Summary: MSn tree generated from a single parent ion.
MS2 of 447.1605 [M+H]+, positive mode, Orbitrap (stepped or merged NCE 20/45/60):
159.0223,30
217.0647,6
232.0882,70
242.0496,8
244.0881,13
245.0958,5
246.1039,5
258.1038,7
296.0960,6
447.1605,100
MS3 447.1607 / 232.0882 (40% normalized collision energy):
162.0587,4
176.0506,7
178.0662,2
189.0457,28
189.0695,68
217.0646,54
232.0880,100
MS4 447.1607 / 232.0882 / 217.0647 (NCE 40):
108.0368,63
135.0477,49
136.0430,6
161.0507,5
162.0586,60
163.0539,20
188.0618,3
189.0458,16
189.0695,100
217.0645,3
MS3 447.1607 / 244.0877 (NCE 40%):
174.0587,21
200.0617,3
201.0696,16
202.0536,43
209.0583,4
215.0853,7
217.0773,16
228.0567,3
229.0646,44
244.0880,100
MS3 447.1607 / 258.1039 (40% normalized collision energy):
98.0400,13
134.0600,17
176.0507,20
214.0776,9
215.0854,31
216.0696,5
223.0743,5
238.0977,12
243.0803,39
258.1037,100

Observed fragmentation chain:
C20H24FN6O3S+, minus C8H13N3O2S gives C12H11FN3O+, minus CH3 gives C11H8FN3O+
C20H24FN6O3S+, minus C6H11N3O2S gives C14H13FN3O+
{"formula": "C20H23FN6O3S", "smiles": "[nH]1nc(C)c(S(=O)(=O)N(C)C2CN(c3ncnc(-c4ccc(OC)cc4)c3F)C2)c1C"}
